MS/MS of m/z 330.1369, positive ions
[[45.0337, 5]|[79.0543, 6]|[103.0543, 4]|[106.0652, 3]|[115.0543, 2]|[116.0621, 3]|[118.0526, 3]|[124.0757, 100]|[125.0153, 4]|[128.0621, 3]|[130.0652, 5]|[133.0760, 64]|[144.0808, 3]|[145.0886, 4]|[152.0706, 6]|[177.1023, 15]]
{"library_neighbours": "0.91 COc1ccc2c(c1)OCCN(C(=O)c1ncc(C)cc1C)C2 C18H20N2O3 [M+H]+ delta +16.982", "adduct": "[M+H]+", "neutral_mass": "329.1295", "formula": "C18H20ClN3O", "diagnostic_ions": "125.0153 = chlorobenzyl", "smiles": "CCc1ccnc(C(=O)N2CCNC(c3ccc(Cl)cc3)C2)c1", "instrument": "Orbitrap ID-X", "collision_energy": "NCE 60"}
